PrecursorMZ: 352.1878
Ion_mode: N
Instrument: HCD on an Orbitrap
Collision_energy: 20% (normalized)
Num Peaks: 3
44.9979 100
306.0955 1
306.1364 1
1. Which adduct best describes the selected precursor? [M+HCOO]-
2. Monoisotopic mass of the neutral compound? 307.1896
3. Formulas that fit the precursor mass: C16H25N3O3 (0.0 ppm), C14H27F2N3S (+0.7 ppm), C11H26ClN7O (+2.8 ppm), C10H26N7O2P (+3.4 ppm), C13H26FN3O4 (-3.7 ppm); 6 CHNOPSFCl formulas within 5 ppm
4. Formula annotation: C16H25N3O3
5. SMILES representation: CCc1nc(CNC(=O)NC2CCOC23CCCCC3)co1
6. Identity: 3-[(2-ethyl-1,3-oxazol-4-yl)methyl]-1-{1-oxaspiro[4.5]decan-4-yl}urea
